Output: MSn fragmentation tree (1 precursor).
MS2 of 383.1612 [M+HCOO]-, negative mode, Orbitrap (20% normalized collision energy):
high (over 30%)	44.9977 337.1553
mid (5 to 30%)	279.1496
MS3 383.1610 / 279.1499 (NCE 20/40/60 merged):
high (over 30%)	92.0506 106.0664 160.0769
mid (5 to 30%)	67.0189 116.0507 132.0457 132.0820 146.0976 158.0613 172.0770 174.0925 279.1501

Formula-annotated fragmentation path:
C21H23N2O5-, minus C3H4O4 gives C18H19N2O-
Question: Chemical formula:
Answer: C20H22N2O3
Question: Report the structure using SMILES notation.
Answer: c1ccccc1N1CC(CNC(=O)COc2ccccc2C)CC1=O
